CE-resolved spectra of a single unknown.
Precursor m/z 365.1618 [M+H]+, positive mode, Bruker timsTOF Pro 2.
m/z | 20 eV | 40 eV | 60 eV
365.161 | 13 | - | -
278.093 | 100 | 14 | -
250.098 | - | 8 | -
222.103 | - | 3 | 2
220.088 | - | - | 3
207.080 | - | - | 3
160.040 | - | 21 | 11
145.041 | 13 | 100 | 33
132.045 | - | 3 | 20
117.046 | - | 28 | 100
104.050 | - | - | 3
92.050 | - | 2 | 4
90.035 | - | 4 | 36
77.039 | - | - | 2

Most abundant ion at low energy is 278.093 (C16H12N3O2+); at high energy it is 117.046 (C7H5N2+).
Q: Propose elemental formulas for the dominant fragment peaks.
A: 278.093 C16H12N3O2+; 160.040 C9H6NO2+; 145.041 C8H5N2O+; 132.045 C8H6NO+; 117.046 C7H5N2+
Q: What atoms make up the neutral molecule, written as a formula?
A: C20H20N4O3
Q: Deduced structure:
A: Cc1ccc(NC(=O)c2ncc3ccccn23)cc1C(=O)N1CCOCC1
Q: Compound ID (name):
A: N-[4-methyl-3-(morpholine-4-carbonyl)phenyl]imidazo[1,5-a]pyridine-3-carboxamide
